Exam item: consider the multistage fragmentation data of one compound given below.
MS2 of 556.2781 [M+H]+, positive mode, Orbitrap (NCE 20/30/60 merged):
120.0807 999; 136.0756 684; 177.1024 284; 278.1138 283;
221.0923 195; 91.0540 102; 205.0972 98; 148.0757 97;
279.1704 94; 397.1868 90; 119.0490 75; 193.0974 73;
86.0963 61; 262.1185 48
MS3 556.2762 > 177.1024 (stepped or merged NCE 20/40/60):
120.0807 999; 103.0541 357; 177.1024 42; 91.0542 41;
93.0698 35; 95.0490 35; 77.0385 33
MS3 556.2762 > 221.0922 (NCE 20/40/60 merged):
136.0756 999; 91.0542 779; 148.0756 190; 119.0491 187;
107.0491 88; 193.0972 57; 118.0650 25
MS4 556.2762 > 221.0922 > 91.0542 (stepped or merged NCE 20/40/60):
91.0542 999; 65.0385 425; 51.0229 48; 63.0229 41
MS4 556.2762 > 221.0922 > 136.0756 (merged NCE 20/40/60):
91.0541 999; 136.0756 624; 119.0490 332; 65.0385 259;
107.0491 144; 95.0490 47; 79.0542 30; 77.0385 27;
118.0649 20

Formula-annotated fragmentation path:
C28H38N5O7+ -(C18H25N3O6)-> C10H13N2O+
C28H38N5O7+ -(C17H25N3O4)-> C11H13N2O3+ -(C4H6N2O3)-> C7H7+
C28H38N5O7+ -(C17H25N3O4)-> C11H13N2O3+ -(C3H3NO2)-> C8H10NO+
- Anyone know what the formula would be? C28H37N5O7
- Proposed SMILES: CC(C)CC(NC(=O)C(Cc1ccccc1)NC(=O)CNC(=O)CNC(=O)C(N)Cc1ccc(O)cc1)C(=O)O
- Molecule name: Leu-enkephalin
- Name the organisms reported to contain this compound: Mytilus edulis
